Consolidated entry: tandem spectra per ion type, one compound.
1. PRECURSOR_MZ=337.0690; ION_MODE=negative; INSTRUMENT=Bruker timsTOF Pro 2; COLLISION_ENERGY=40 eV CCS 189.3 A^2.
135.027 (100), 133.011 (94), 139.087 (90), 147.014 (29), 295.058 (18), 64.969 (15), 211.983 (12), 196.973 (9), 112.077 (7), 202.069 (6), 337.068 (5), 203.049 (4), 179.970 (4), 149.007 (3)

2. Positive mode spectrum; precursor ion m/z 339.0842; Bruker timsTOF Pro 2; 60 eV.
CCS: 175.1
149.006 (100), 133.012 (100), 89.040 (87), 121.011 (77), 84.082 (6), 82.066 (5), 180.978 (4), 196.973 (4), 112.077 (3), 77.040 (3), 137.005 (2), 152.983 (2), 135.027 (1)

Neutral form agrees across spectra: 338.0763 from 337.0690 as [M-H]-; 338.0769 from 339.0842 as [M+H]+.
Elemental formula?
C15H18N2O3S2
Which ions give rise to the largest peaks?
from the [M+H]+ precursor, 196.973 C8H5O2S2+; 180.978 C8H5OS2+; 133.012 C8H5S+; 84.082 C5H10N+; 82.066 C5H8N+
Proposed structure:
N1(C(C)=O)CCC(CNS(=O)(=O)c2csc3ccccc23)C1
